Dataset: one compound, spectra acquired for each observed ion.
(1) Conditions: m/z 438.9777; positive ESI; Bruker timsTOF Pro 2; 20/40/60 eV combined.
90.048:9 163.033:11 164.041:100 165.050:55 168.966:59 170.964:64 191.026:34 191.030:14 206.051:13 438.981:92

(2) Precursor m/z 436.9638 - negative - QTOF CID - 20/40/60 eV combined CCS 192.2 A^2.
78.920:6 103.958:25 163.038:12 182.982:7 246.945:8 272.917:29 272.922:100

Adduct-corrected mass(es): 437.9704 from 438.9777 as [M+H]+, 437.9711 from 436.9638 as [M-H]-.
Based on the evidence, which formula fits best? C17H15BrN2O3S2
Give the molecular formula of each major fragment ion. from the [M+H]+ precursor, 206.051 C10H10N2OS+, 168.966 C7H6Br+, 164.041 C8H8N2S+, 163.033 C8H7N2S+, 90.048 C7H6+
Write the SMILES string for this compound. Cc1cccc2sc(NC(=O)CS(=O)(=O)Cc3cccc(Br)c3)nc12
